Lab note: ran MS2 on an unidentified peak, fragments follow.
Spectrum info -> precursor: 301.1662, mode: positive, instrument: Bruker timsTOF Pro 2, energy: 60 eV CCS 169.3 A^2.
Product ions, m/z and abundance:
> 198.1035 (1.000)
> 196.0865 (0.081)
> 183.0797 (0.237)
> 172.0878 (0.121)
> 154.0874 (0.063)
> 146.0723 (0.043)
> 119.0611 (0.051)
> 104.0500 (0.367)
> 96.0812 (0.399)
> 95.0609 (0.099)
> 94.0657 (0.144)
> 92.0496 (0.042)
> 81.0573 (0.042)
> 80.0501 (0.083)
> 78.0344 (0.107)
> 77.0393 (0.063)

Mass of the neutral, [M+H]+ basis: 301.1662 - 1.0073 = 300.1589 Da
formula_candidates=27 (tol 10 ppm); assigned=C16H20N4O2; error=+1.0 ppm; rdbe=9
Diagnostic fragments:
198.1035 C12H12N3+, loss of C4H9NO2
196.0865 C12H10N3+, loss of C4H11NO2
172.0878 C10H10N3+, loss of C6H11NO2
96.0812 C6H10N+, loss of C10H11N3O2
94.0657 C6H8N+, loss of C10H13N3O2
80.0501 C5H6N+, loss of C11H15N3O2
78.0344 C5H4N+, loss of C11H17N3O2
Which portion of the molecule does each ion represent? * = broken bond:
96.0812 *CN1CCC(*)CC1
94.0657 *CN1CCC(*)CC1
80.0501 *C1CCN(*)CC1
Compound: O=C(O)CCN1CCC(c2nc(-c3ccccc3)n[nH]2)CC1; Formula: C16H20N4O2
